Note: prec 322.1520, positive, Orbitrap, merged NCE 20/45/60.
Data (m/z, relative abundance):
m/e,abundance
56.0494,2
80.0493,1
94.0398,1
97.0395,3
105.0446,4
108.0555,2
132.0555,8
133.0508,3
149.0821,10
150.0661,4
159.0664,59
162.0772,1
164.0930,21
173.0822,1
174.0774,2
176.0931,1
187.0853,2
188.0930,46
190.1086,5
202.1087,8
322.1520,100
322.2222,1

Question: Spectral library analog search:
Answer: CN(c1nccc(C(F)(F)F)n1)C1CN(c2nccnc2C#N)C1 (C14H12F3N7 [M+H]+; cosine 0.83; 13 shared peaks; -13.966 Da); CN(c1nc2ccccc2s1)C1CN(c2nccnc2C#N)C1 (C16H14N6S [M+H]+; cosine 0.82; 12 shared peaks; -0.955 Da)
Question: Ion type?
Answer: [M+H]+
Question: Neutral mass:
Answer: 321.1450
Question: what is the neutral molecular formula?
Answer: C15H15N9
Question: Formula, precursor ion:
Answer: C15H16N9+
Question: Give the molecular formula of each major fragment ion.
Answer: 202.1087 C10H12N5+, 190.1086 C9H12N5+, 188.0930 C9H10N5+, 164.0930 C7H10N5+, 159.0664 C8H7N4+, 149.0821 C7H9N4+, 132.0555 C7H6N3+, 105.0446 C6H5N2+
Question: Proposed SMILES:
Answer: CN(c1ncnc2c1ncn2C)C1CN(c2nccnc2C#N)C1
